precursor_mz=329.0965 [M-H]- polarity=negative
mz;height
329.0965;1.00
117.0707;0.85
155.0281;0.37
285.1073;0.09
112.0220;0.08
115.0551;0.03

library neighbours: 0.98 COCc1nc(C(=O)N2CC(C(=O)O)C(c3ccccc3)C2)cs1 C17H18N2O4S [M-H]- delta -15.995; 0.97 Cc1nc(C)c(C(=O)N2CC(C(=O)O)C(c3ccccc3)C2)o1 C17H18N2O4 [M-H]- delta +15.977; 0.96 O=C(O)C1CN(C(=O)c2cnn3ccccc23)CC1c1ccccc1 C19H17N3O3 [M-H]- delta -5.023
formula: C17H18N2O3S
fragments: 285.1073 C16H17N2OS-; 155.0281 C6H7N2OS-; 117.0707 C9H9-
smiles: Cc1nc(C(=O)N2CC(C(=O)O)C(c3ccccc3)C2)c(C)s1
instrument: Bruker timsTOF Pro 2
collision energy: 20/40/60 eV combined
ccs: 183.8
